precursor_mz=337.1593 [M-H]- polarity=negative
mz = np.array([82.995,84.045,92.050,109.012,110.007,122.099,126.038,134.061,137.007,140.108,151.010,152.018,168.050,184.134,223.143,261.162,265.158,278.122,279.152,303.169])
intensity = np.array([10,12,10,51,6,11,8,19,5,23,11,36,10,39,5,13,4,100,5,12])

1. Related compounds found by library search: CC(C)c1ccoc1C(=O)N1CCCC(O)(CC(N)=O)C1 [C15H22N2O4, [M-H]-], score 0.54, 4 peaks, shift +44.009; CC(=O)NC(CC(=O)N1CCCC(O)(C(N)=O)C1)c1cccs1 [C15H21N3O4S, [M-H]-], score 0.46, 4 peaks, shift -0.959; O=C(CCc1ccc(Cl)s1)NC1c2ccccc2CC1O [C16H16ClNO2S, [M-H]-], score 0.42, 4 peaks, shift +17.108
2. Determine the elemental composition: C17H26N2O3S
3. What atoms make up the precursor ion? C17H25N2O3S-
4. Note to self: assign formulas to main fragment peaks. 278.122 C15H20NO2S-; 184.134 C10H18NO2-; 152.018 C7H6NOS-; 140.108 C8H14NO-; 109.012 C6H5S-
5. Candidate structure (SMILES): CC(=O)NC(CC(=O)NCC1CC(C)OC(C)C1)c1cccs1
6. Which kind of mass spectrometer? Bruker timsTOF Pro 2
7. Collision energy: 40 eV
8. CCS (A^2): 194.1
